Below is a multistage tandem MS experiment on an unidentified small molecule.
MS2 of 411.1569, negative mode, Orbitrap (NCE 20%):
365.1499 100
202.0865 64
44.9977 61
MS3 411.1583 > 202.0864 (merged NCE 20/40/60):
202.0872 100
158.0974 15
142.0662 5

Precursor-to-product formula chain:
C22H23N2O6- -(C10H11NO4)-> C12H12NO2-
adduct	[M+HCOO]-
formula	C21H22N2O4
smiles	COc1cc2c(cc1C(=O)NCCc1c[nH]c3ccccc13)OCCCO2
